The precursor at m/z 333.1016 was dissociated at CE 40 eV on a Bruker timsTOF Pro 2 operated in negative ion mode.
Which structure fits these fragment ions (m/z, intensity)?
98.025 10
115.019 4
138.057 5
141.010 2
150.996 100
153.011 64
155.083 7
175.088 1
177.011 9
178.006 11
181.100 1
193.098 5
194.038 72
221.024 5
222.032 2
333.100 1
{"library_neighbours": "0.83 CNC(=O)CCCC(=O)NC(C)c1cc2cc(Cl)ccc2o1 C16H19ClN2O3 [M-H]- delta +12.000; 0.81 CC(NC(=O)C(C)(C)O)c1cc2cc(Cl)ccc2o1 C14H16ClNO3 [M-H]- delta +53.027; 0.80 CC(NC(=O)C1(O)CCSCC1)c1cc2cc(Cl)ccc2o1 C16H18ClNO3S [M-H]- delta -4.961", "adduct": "[M-H]-", "formula": "C17H19ClN2O3", "precursor_ion": "C17H18ClN2O3-", "fragments": "194.038 C10H9ClNO-; 153.011 C8H6ClO-; 150.996 C8H4ClO-", "smiles": "CCN1CC(C(=O)NC(C)c2cc3cc(Cl)ccc3o2)CC1=O", "name": "N-[1-(5-chloro-1-benzofuran-2-yl)ethyl]-1-ethyl-5-oxopyrrolidine-3-carboxamide"}
